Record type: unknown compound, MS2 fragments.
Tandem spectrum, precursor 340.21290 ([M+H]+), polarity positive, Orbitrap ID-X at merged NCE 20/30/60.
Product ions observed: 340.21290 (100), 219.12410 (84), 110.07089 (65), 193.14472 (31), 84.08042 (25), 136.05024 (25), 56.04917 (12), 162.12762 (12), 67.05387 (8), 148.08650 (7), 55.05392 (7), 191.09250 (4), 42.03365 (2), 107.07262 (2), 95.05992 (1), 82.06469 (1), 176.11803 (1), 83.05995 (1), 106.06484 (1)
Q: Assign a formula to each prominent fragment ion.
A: 219.12410 C11H15N4O+; 193.14472 C10H17N4+; 148.08650 C8H10N3+; 110.07089 C5H8N3+; 84.08042 C5H10N+; 67.05387 C5H7+; 56.04917 C3H6N+; 55.05392 C4H7+
Q: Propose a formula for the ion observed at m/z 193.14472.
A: C10H17N4+
Q: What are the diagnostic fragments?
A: 84.08042 = tetrahydropyridinium (piperidine type)
Q: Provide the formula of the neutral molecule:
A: C19H25N5O
Q: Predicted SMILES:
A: c1(C)cc(NC(=O)N2CCC(Nc3cc(C)ncn3)CC2)ccc1C
